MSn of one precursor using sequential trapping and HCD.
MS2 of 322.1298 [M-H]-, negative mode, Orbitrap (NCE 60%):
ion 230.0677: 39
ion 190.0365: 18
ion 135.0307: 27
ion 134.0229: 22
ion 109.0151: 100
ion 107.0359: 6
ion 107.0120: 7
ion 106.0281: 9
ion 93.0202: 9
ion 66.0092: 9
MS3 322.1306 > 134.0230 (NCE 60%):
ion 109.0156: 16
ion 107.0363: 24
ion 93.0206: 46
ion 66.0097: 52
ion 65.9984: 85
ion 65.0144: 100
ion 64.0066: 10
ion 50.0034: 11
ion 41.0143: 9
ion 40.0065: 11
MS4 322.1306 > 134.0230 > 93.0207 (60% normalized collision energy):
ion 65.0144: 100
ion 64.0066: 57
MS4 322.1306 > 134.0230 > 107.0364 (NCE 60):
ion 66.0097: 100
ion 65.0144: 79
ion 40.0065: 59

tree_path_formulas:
C17H16N5O2- -(C12H14NO)-> C5H2N4O- -(C2HO)-> C3HN4-
Which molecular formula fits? C17H17N5O2
Translate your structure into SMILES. O=C(c1cc(=O)n2[nH]cnc2n1)N1CCC(Cc2ccccc2)C1
